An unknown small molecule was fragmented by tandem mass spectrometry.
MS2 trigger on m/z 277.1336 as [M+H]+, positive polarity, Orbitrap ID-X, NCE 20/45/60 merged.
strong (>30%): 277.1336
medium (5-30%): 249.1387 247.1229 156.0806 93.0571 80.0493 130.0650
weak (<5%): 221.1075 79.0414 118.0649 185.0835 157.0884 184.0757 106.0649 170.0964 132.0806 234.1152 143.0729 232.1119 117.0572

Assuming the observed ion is [M+H]+, M is 277.1336 - 1.0073 = 276.1263 Da.
For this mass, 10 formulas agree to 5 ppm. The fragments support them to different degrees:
C18H16N2O +0.2 ppm, 100%
C8H14F2N8O +1.7 ppm, 100%
C10H20N4O3S +2.6 ppm, 77%
C15H17FN2O2 -3.9 ppm, 59%
Parsimony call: C18H16N2O (+0.2 ppm, RDBE 12) beats C8H14F2N8O, which covers the fragments equally but needs more heteroatom kinds.
Diagnostic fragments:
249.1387 C17H17N2+, loss of carbon monoxide (CO)
247.1229 C17H15N2+, loss of formaldehyde (CH2O)
156.0806 C11H10N+, loss of C7H7NO
130.0650 C9H8N+, loss of C9H9NO
80.0493 C5H6N+, loss of C13H11NO
Likely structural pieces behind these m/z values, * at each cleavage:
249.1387 *C(=Cc1ccncc1)CCCC(*)=Cc1ccncc1
247.1229 *C(=Cc1ccncc1)CCCC(*)=Cc1ccncc1
Which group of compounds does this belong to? Organoheterocyclic compounds / Pyridines and derivatives
Pretty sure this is SC66, C18H16N2O, SMILES C(=C1CCCC(=Cc2ccncc2)C1=O)c1ccncc1.
